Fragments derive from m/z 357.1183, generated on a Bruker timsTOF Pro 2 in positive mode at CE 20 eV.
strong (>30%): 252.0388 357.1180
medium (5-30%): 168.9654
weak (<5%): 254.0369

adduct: [M+H]+
precursor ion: C16H26BrN2O2+
fragments: 252.0388 C12H15BrN+, 168.9654 C7H6Br+
formula: C16H25BrN2O2
rdbe: 5
smiles: COCC(O)CNC1CCN(Cc2ccccc2Br)CC1
